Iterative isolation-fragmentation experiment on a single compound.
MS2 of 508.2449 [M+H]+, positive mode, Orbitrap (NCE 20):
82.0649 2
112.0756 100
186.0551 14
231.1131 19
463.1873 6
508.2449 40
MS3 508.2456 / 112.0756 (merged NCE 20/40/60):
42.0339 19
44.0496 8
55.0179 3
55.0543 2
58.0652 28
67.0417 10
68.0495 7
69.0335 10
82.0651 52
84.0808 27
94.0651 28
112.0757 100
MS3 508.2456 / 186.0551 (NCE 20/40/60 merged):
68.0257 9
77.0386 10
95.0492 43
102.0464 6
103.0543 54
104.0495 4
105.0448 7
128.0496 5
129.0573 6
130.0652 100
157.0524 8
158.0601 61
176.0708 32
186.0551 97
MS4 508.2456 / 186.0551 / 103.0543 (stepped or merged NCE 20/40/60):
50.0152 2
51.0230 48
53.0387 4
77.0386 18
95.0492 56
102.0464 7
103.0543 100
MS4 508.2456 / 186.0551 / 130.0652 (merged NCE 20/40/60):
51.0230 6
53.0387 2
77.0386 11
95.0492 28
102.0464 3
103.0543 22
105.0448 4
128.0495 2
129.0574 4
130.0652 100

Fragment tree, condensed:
C29H30N7O2+, minus C23H20N6O gives C6H10NO+
C29H30N7O2+, minus C18H22N6 gives C11H8NO2+, minus C2O2 gives C9H8N+
1. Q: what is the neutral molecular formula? C29H29N7O2
2. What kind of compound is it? Benzene and substituted derivatives / Anilides
3. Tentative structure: Cc1cc(NC(=O)c2cccc(NC(=O)C=CCN(C)C)c2)ccc1Nc1nccc(-c2cccnc2)n1
4. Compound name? JNK-IN-8
